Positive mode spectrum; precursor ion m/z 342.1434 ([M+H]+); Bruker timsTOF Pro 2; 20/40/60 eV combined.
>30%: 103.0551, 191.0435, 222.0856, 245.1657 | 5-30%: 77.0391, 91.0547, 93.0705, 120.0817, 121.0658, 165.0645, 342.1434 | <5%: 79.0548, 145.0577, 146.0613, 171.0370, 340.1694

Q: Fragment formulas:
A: 222.0856 C8H11F3N3O+, 191.0435 C7H6F3N2O+, 165.0645 C6H8F3N2+, 91.0547 C7H7+, 77.0391 C6H5+
Q: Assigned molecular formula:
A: C16H18F3N3O2
Q: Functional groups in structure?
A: amide; alcohol; benzene ring; pyrazole; trifluoromethyl
Q: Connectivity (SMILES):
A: C(=O)(c1cn(CC(F)(F)F)nc1C)N(C)C(CO)c1ccccc1
